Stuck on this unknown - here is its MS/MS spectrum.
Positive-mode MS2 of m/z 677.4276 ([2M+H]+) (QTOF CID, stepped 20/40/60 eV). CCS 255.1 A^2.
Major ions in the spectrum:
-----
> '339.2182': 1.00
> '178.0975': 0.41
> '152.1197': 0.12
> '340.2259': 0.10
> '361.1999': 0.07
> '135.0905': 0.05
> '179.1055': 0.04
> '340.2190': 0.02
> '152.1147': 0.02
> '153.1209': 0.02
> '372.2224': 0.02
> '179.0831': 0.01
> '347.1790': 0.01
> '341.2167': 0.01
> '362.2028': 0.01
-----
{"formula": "C20H26N4O", "smiles": "CC1(CNC(=O)N2CCC(c3ccn[nH]3)CC2)Cc2ccccc2C1"}
